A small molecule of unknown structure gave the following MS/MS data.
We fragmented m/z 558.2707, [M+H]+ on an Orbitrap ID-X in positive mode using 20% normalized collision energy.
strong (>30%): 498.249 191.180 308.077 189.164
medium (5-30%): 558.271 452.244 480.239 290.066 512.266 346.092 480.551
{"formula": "C30H39NO9", "smiles": "CC(=O)OC1CCC2(C)C(CCC(C)C23Cc2c(O)cc4c(c2O3)CN(C(CCC(=O)O)C(=O)O)C4=O)C1(C)C"}
